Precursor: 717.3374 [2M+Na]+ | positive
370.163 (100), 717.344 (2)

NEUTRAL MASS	347.1733
FORMULA	C19H25NO5
INSTRUMENT	Bruker timsTOF Pro 2
COLLISION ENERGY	stepped 20/40/60 eV
CCS	261.2
